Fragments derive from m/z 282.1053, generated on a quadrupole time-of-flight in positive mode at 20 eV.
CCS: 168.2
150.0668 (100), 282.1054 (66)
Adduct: [M+H]+
Neutral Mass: 281.0976
Candidate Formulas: C8H19N5O2S2 (0.0 ppm), C13H13F2N3O2 (+1.6 ppm), C8H16F5N3S (-1.7 ppm), C12H18ClF2NO2 (-4.9 ppm); 22 CHNOPSFCl formulas within 10 ppm
Formula: C13H13F2N3O2
Smiles: O=C1CN(C(=O)CC2CC(F)(F)C2)c2ccncc2N1
